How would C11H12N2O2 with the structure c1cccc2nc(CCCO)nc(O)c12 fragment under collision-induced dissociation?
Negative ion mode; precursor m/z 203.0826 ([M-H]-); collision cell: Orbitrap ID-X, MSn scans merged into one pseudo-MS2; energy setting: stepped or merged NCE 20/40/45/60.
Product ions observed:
#Product m/z	Intensity %	label
185.0718	100	C11H9N2O-
173.0718	48	C10H9N2O-
203.0816	48	C11H11N2O2-
66.0348	28
183.0562	20
158.0485	12	C9H6N2O-
159.0563	10	C9H7N2O-
145.0406	6	C8H5N2O-
